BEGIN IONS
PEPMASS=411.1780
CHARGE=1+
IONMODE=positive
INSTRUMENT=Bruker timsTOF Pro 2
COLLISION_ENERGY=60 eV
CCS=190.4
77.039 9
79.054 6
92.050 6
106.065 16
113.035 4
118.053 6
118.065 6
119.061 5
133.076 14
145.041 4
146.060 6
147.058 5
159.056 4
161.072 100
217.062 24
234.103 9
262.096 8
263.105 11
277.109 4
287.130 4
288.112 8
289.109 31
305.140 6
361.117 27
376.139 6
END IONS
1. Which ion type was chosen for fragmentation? [M+H]+
2. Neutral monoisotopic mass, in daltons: 410.1703
3. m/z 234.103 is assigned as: C15H12N3+
4. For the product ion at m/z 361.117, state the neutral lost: CH8NO
5. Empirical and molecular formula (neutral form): C20H22N6O4
6. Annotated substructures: amide, imide, urea, benzene ring, pyrazole
7. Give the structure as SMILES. CC1(c2cccc(C(=O)NCC3CCn4ncc(C(N)=O)c4C3)c2)NC(=O)NC1=O
